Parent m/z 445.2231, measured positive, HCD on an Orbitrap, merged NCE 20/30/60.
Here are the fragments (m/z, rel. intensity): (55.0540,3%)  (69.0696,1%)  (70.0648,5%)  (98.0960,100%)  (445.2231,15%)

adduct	[M+H]+
fragments	98.0960 C6H12N+, 70.0648 C4H8N+
formula	C26H28N4O3
smiles	COc1ccc2[nH]cc(C=C3C(=O)Nc4ccc(NC(=O)CCN5CCCCC5)cc43)c2c1
